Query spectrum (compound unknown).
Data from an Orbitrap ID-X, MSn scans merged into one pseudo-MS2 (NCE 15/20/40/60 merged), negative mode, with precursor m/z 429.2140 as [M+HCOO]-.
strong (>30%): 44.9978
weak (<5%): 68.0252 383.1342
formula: C21H28N4O3
smiles: O=C(c1ccc(CNC2CC(Cn3cccn3)CC2O)cc1)N1CCOCC1
